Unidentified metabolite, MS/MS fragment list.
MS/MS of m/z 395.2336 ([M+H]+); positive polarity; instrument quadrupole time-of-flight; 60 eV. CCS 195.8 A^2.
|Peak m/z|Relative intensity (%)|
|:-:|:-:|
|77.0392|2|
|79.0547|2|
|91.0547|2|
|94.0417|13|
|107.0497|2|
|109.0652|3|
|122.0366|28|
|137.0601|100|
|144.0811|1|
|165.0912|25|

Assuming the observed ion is [M+H]+, M is 395.2336 - 1.0073 = 394.2263 Da.
Formula: C24H30N2O3, +1.7 ppm, RDBE 11 (one of 54 candidates at 10 ppm).
Working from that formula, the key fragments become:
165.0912 C10H13O2+, loss of C14H18N2O
137.0601 C8H9O2+, loss of C16H22N2O
122.0366 C7H6O2+, loss of C17H25N2O
109.0652 C7H9O+, loss of C17H22N2O2
94.0417 C6H6O+, loss of C18H25N2O2
Substructure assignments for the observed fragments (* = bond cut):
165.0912 *Cc1ccc(OC)c(OCC)c1
122.0366 *Oc1cc(*)ccc1OC
109.0652 *c1ccc(OC)c(*)c1
Final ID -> C1CC(=O)N(CCC2CN(Cc3ccc(OC)c(OCC)c3)c3ccccc32)C1 | C24H30N2O3
